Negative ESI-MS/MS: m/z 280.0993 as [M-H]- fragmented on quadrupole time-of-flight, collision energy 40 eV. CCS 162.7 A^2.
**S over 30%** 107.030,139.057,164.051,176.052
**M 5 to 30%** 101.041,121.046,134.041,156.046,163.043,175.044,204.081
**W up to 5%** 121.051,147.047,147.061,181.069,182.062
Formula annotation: C14H16FNO4
Putative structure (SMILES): COCc1cc(C(=O)N(CC(=O)O)C2CC2)ccc1F
